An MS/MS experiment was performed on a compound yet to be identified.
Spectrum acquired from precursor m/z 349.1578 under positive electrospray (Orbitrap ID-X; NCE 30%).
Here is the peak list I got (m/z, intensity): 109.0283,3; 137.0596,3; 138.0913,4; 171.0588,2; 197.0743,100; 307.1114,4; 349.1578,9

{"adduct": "[M+H]+", "neutral_mass": "348.1508", "precursor_ion": "C18H25N2O3S+", "fragments": "307.1114 C15H19N2O3S+; 197.0743 C9H13N2OS+; 137.0596 C8H9O2+", "neutral_losses": "C3H6 (propene) to 307.1114", "formula": "C18H24N2O3S", "rdbe": "8", "groups": "thioether, benzene ring, pyrimidine", "smiles": "CCc1c(C)[nH]c(SCCOc2ccc(OC(C)C)cc2)nc1=O"}
